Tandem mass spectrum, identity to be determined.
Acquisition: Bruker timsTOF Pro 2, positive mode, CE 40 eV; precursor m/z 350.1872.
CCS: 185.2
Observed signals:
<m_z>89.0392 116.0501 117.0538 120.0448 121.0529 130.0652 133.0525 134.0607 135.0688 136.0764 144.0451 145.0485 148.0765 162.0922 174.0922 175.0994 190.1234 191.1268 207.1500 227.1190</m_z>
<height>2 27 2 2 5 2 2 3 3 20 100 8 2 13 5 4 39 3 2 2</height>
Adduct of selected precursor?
[M+H]+
Elemental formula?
C21H23N3O2
List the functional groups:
amide, methoxy, aniline nitrogen, benzene ring, indole, piperidine
In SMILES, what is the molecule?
COc1ccccc1N1CCC(NC(=O)c2cccc3cc[nH]c23)CC1
